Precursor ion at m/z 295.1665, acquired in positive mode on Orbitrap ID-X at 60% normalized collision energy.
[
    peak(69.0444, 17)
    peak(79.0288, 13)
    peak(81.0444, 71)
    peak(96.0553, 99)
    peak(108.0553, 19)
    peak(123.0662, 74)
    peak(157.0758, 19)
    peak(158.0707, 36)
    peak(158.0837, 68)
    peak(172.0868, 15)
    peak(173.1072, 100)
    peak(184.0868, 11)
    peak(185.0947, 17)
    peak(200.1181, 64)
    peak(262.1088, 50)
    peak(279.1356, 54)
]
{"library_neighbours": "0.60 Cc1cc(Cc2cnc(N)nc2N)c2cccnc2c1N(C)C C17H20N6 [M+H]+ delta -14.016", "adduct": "[M+H]+", "candidate_formulas": "C16H18N6 (-0.2 ppm), C15H22N2O4 (+4.3 ppm), C15H22F4O (-4.9 ppm); 12 CHNOPSFCl formulas within 5 ppm", "formula": "C16H18N6", "fragments": "173.1072 C11H13N2+; 123.0662 C5H7N4+; 96.0553 C4H6N3+", "groups": "benzene ring; pyrimidine", "smiles": "CC(C)c1ccc2ncnc(NCc3nccc(N)n3)c2c1"}
